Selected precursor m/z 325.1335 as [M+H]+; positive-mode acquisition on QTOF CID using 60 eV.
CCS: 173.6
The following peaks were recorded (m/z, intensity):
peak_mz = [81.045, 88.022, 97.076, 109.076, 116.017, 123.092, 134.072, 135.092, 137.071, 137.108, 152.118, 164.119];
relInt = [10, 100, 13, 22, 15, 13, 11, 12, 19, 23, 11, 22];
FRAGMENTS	164.119 C9H14N3+; 137.108 C8H13N2+; 137.071 C7H9N2O+; 123.092 C7H11N2+; 116.017 C4H6NOS+; 109.076 C6H9N2+; 97.076 C5H9N2+; 88.022 C3H6NS+
FORMULA	C14H20N4O3S
RDBE	7
SMILES	O1CCC(NC(=O)CN2CSCC2=O)C1c1nccn1CC
